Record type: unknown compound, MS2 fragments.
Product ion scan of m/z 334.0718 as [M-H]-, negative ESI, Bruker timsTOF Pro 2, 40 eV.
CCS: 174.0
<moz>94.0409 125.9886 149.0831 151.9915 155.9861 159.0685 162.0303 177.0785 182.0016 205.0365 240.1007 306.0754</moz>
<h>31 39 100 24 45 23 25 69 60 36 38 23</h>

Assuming [M-H]-, what neutral mass results? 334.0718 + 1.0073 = 335.0791 Da.
Of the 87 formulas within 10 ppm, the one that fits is C14H14ClN5O3 (+1.7 ppm, RDBE 10).
Fragment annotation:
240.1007 C13H12N4O-, loss of CHClNO2
182.0016 C8H5ClNO2-, loss of C6H8N4O
177.0785 C8H9N4O-, loss of C6H4ClNO2
155.9861 C6H3ClNO2-, loss of C8H10N4O
151.9915 C7H3ClNO-, loss of C7H10N4O2
149.0831 C7H9N4-, loss of C7H4ClNO3
94.0409 C4H4N3-, loss of C10H9ClN2O3
Here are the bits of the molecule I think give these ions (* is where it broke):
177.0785 *C(=O)N1CCCC(c2nnc[nH]2)C1
155.9861 *c1ccc([N+](=O)[O-])c(Cl)c1
149.0831 *N1CCCC(c2nnc[nH]2)C1
Solution: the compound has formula C14H14ClN5O3 and SMILES [nH]1cnnc1C1CCCN(C(=O)c2ccc([N+](=O)[O-])c(Cl)c2)C1.
